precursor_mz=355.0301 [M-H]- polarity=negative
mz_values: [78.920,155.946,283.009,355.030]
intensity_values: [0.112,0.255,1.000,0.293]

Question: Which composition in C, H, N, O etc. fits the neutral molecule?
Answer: C14H17BrN2O4
Question: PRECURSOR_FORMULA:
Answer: C14H16BrN2O4-
Question: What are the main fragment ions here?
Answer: 283.009 C11H12BrN2O2-; 155.946 C5H3BrN-; 78.920 Br-
Question: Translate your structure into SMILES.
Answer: O=C(O)CCN(CC1CCCO1)C(=O)c1ccncc1Br
Question: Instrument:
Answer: Bruker timsTOF Pro 2
Question: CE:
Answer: 20 eV
Question: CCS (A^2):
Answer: 172.0
